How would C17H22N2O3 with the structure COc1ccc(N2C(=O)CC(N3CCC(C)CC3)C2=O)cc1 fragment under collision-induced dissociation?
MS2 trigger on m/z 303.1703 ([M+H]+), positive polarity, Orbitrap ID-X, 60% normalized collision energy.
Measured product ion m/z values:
# m/z	intensity
55.018	212
55.054	210
56.050	118
83.086	95
84.081	137
98.096	113
110.097	193
122.060	149
126.128	609
136.076	111
138.092	999
152.107	461
